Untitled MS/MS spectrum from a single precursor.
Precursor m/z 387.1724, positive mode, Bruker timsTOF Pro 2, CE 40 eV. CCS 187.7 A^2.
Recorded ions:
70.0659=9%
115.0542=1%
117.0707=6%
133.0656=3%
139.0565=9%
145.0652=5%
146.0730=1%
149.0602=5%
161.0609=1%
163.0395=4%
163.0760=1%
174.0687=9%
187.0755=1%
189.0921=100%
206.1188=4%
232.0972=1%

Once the [M+H]+ adduct is accounted for, M = 387.1724 - 1.0073 = 386.1651 Da.
Taking C21H23FN2O4 from the 106 candidates at 10 ppm (+2.4 ppm error, RDBE 11).
Fragment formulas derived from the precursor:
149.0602 C9H9O2+, loss of C12H15FN2O2
145.0652 C10H9O+, loss of C11H15FN2O3
139.0565 C8H8FO+, loss of C13H16N2O3
70.0659 C4H8N+, loss of C17H16FNO4; pyrrolinium (proline/pyrrolidine immonium)
Possible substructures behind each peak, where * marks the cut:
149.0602 *C(*)c1cccc2c1OCCO2
139.0565 *Cc1cc(F)cc(OC)c1
70.0659 *C1CCCN1*
The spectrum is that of 2-(2,3-dihydro-1,4-benzodioxin-5-yl)-N-[(3-fluoro-5-methoxyphenyl)methyl]pyrrolidine-1-carboxamide, C21H23FN2O4, SMILES COc1cc(F)cc(CNC(=O)N2CCCC2c2cccc3c2OCCO3)c1.
